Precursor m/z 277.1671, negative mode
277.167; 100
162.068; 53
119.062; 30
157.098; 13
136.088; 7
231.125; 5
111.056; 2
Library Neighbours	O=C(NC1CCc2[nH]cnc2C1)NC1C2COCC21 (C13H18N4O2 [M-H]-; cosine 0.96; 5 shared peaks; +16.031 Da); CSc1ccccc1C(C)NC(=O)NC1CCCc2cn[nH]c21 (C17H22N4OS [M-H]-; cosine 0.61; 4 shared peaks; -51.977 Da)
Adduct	[M-H]-
Neutral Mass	278.1743
Candidate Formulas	C14H22N4O2 (+0.4 ppm), C9H23ClN8 (+3.4 ppm), C11H23FN4O3 (-3.7 ppm), C12H27N2O3P (-5.6 ppm); 8 CHNOPSFCl formulas within 10 ppm
Formula	C14H22N4O2
Precursor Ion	C14H21N4O2-
Groups	urea; imidazole
Smiles	CCOC1CC(NC(=O)NC2CCc3[nH]cnc3C2)C1
Instrument	Bruker timsTOF Pro 2
Collision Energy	20 eV
Ccs	182.0
